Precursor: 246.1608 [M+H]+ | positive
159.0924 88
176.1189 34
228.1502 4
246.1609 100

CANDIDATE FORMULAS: C14H19N3O (+2.9 ppm), C12H24NO2P (-3.8 ppm), C13H24ClNO (-4.6 ppm), C9H19F4N3 (+8.2 ppm); 6 CHNOPSFCl formulas within 10 ppm
FORMULA: C14H19N3O
SMILES: CCCC(=O)NCCCc1nc2ccccc2[nH]1
INSTRUMENT: Bruker timsTOF Pro 2
COLLISION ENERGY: 20 eV
CCS: 158.8
